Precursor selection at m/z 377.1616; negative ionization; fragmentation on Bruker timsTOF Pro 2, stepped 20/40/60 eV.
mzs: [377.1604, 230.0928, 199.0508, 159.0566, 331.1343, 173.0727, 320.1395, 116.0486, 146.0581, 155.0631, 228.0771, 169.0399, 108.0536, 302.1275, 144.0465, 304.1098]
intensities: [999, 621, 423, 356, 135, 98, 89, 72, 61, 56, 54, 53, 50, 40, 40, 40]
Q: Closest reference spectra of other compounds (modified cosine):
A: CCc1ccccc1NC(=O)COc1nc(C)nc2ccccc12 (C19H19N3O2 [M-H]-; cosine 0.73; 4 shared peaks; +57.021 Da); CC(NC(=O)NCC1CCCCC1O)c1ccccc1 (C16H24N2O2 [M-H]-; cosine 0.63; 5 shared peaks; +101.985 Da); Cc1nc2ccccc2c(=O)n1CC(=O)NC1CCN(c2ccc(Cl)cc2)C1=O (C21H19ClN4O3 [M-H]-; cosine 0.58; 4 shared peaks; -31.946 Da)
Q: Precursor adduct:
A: [M-H]-
Q: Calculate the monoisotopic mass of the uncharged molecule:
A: 378.1692
Q: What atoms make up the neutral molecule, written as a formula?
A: C21H22N4O3
Q: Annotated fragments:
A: 230.0928 C12H12N3O2-; 199.0508 C11H7N2O2-; 159.0566 C9H7N2O-
Q: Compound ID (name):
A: N-benzyl-2-[(1H-indol-4-yl)formamido]-N-[(methylcarbamoyl)methyl]acetamide
Q: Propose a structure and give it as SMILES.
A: CNC(=O)CN(Cc1ccccc1)C(=O)CNC(=O)c1cccc2[nH]ccc12
